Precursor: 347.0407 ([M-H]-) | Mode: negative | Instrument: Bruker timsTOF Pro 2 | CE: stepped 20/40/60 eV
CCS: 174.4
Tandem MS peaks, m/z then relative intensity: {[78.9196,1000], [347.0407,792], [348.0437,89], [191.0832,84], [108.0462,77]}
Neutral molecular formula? C16H17BrN2O2. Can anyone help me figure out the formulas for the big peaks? 191.0832 C10H11N2O2-; 108.0462 C6H6NO-; 78.9196 Br-. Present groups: amide, benzene ring, pyridine, aryl bromide. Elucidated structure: CC(C)(NC(=O)c1c[nH]c(C)cc1=O)c1ccccc1Br.
